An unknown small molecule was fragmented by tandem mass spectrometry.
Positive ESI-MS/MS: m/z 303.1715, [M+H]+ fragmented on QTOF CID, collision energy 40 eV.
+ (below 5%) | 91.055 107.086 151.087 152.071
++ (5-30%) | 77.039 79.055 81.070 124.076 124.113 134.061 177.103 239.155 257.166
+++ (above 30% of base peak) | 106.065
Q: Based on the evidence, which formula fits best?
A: C17H22N2O3
Q: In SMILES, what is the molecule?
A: n1ccc(CC)cc1C(=O)N1C(C(=O)O)CC2CCCCC21
